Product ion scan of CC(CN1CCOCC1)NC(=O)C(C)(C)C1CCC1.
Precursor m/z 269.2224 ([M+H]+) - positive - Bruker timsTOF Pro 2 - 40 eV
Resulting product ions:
86.061:49[C4H8NO+] 97.102:66[C7H13+] 100.077:71[C5H10NO+] 112.076:30[C6H10NO+] 126.092:30[C7H12NO+] 127.099:60[C7H13NO+] 128.107:65[C7H14NO+] 139.100:27[C8H13NO+] 154.123:133[C9H16NO+] 182.154:999[C11H20NO+]
CCS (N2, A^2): 165.5
